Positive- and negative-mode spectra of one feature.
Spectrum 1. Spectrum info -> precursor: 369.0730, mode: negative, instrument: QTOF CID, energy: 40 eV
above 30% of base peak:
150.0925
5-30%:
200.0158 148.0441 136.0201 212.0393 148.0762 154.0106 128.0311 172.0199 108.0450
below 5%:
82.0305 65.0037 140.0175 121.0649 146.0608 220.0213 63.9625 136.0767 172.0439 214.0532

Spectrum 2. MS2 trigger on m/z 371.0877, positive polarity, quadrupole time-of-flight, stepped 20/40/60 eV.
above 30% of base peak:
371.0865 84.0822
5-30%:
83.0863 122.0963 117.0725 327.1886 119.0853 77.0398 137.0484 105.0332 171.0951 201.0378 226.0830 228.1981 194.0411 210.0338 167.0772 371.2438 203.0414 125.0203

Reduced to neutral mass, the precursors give 370.0803 from 369.0730 as [M-H]-, 370.0804 from 371.0877 as [M+H]+.
- Molecular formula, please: C16H16F2N2O4S
- Which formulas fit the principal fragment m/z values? from the [M+H]+ precursor, 194.0411 C10H6F2NO+; 84.0822 C5H10N+
- Report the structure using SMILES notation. Fc1c(F)cccc1NC(=O)c1ccc(S(=O)(=O)N2CCCCC2)o1
